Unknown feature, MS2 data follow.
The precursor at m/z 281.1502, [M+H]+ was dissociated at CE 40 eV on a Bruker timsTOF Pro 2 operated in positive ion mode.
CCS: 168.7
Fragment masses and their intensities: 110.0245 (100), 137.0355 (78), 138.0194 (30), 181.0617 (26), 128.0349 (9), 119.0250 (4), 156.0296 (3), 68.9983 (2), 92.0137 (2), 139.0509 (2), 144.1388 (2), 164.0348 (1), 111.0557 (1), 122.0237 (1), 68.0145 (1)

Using [M+H]+, the arithmetic 281.1502 - 1.0073 gives 280.1429 Da for M.
10 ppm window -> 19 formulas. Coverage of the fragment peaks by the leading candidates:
C14H20N2O4 +2.2 ppm, 100%
C12H25FN2S2 -5.0 ppm, 69%
C12H17FN6O -6.7 ppm, 73%
C13H23F2O2P +9.1 ppm, 43%
Only C14H20N2O4 explains m/z 68.9983, assigning it to C3HO2+; C12H17FN6O does not.
Since C14H20N2O4 explains more fragment intensity than any rival, it was chosen (+2.2 ppm, RDBE 6).
Identify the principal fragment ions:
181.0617 C8H9N2O3+, loss of C6H12O
138.0194 C6H4NO3+, loss of C8H17NO
137.0355 C6H5N2O2+, loss of C8H16O2
119.0250 C6H3N2O+, loss of C8H18O3
110.0245 C5H4NO2+, loss of C9H17NO2
It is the C14H20N2O4 compound drawn as CC(C)CC1COCCN1C(=O)c1cc(O)cc(O)n1.
